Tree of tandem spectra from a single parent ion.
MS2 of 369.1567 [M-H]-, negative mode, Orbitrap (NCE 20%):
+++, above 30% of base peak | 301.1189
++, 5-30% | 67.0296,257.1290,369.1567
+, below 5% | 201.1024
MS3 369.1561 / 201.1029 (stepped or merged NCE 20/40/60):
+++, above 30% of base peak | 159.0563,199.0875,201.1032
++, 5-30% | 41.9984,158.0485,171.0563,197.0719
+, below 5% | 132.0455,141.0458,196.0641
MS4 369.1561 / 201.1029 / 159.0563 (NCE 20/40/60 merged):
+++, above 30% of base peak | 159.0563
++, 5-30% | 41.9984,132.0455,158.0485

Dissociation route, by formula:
C19H21N4O4-, minus C7H8N2O3 gives C12H13N2O-, minus C3H6 gives C9H7N2O-
Molecular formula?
C19H22N4O4
Write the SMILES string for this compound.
c1c(NC(=O)CCn2ccnc2)cccc1C(=O)N1CCCCC1C(=O)O
